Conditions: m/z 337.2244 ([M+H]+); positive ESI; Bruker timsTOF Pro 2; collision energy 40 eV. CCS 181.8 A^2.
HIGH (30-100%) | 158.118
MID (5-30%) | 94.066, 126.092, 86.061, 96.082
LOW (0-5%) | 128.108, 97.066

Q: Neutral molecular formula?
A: C17H28N4O3
Q: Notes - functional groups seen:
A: amide, methoxy, tertiary amine, pyrrolidine, pyrazole
Q: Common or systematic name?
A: N-(1-cyclopentyl-1H-pyrazol-5-yl)-2-[(2S,4R)-4-methoxy-2-(methoxymethyl)pyrrolidin-1-yl]acetamide
Q: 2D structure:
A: COCC1CC(OC)CN1CC(=O)Nc1ccnn1C1CCCC1
